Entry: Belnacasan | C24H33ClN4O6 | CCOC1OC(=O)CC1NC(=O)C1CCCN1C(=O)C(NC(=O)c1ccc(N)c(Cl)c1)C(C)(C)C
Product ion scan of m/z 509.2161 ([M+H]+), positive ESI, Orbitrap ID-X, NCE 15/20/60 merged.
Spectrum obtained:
# m/z	Intensity
243.134	1000
154.006	777
70.065	638
267.090	256
239.095	90
128.071	76
174.076	40
128.034	27
146.081	26
100.039	23
156.066	22
